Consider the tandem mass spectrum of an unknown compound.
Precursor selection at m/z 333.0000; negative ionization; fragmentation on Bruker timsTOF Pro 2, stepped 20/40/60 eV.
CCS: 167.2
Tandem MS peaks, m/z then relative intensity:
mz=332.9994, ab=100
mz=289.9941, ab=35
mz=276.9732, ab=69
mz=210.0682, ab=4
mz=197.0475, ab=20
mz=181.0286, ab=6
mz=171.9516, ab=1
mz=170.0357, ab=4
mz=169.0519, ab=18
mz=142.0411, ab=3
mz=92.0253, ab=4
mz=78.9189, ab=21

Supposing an [M-H]- ion, M works out to 333.0000 + 1.0073 = 334.0073 Da.
The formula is C13H11BrN4O2 (+2.2 ppm, RDBE 10).
Going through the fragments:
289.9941 C12H9BrN3O-, loss of isocyanic acid (CHNO)
276.9732 C10H6BrN4O-, loss of C3H4O
197.0475 C10H5N4O-, loss of C3H5BrO
169.0519 C9H5N4-, loss of C4H5BrO2
78.9189 Br-, loss of C13H10N4O2; bromide
The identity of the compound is CC1Oc2ccc(Nc3ncncc3Br)cc2NC1=O, formula C13H11BrN4O2.
Why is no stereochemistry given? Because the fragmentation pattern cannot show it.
